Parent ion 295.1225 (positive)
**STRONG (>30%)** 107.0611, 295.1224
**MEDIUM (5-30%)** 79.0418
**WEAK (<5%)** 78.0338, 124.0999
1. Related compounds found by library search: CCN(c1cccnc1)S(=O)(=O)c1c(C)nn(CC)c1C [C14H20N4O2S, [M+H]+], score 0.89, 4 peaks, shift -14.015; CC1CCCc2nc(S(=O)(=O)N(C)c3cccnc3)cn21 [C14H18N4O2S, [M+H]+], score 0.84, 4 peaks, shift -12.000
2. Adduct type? [M+H]+
3. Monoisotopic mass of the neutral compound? 294.1150
4. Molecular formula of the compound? C13H18N4O2S
5. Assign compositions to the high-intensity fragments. 107.0611 C6H7N2+; 79.0418 C5H5N+
6. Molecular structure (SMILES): CCn1nc(C)c(S(=O)(=O)N(C)c2cccnc2)c1C
7. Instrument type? Bruker timsTOF Pro 2
8. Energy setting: stepped 20/40/60 eV
9. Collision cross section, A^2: 168.5
